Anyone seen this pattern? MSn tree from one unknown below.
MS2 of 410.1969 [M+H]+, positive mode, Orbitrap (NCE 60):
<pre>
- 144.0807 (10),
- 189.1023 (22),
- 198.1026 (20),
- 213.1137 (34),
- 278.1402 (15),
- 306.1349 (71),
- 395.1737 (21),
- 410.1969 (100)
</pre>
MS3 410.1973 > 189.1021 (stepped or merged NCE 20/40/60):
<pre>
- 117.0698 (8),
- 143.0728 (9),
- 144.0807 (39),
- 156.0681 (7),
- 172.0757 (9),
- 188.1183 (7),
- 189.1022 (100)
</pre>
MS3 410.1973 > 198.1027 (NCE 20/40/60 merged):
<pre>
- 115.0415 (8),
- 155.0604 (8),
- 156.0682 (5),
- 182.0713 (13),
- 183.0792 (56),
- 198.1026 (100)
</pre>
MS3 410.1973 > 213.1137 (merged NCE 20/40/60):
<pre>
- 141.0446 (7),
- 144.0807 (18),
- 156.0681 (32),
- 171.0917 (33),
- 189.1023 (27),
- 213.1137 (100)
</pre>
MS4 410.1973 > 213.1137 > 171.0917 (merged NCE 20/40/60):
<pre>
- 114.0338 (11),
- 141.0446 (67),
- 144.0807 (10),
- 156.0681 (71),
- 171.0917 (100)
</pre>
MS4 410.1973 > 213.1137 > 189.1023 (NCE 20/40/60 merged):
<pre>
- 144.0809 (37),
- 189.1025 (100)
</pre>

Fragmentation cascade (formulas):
C25H24N5O+ -(C13H12N2O)-> C12H12N3+
FORMULA: C25H23N5O
SMILES: c1(C2CC(=O)c3cnc(Nc4nc(C)c5cc(CC)ccc5n4)nc3C2)ccccc1
